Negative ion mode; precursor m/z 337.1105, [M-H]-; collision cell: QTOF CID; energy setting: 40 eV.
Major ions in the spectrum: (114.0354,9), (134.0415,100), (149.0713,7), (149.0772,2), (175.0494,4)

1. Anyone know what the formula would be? C18H15FN4O2
2. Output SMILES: Cc1ccc(C(N)=O)cc1NC(=O)c1cc(F)ccc1-n1cccn1
